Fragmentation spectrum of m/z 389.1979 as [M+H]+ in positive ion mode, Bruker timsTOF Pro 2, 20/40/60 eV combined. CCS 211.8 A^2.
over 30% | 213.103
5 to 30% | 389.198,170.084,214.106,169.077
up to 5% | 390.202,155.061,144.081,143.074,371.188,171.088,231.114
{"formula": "C23H24N4O2", "groups": "amide, lactam, benzene ring, pyrazole", "smiles": "Cc1cc(C)cc(-n2nc(C(=O)Nc3ccc4c(c3)C(=O)N(C)CC4)cc2C)c1"}
